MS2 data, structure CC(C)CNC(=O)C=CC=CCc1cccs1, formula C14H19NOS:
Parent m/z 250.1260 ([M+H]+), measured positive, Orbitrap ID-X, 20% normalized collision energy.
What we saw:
57.0699 (106)[C4H9+] 67.0541 (94)[C5H7+] 97.0105 (96)[C5H5S+] 115.0542 (78) 149.0420 (304)[C9H9S+] 166.1229 (87)[C10H16NO+] 177.0371 (86)[C10H9OS+] 250.1260 (999)[C14H20NOS+]
